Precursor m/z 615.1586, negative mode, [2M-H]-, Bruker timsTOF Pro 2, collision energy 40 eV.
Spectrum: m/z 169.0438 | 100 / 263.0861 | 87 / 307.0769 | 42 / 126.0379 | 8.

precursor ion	C28H31N4O8S2-
fragments	263.0861 C13H15N2O2S-; 169.0438 C7H9N2OS-; 126.0379 C6H8NS-
formula	C14H16N2O4S
groups	carboxylic acid, amide, furan, thiazole
smiles	CCc1nc(C)c(C(=O)NCc2cc(C)c(C(=O)O)o2)s1
